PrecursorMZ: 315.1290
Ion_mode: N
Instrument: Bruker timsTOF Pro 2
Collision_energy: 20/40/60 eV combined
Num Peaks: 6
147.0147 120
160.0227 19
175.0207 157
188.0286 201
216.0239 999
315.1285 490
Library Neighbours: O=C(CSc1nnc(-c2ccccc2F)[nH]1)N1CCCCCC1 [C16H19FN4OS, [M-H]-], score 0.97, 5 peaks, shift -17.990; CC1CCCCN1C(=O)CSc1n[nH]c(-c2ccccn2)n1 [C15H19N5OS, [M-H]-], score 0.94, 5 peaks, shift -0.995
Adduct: [M-H]-
Formula: C16H20N4OS
Smiles: CC1CCCN(C(=O)CSc2nnc(-c3ccccc3)[nH]2)C1
